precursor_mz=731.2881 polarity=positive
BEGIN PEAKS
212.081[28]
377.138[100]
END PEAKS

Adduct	[2M+Na]+
Neutral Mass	354.1492
Formula	C19H19FN4O2
Fragments	377.138 C19H19FN4NaO2+
Smiles	CN(Cc1nc2ccccc2c(=O)[nH]1)C(=O)NCCc1ccccc1F
Instrument	Bruker timsTOF Pro 2
Collision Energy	20/40/60 eV combined
Ccs	250.1
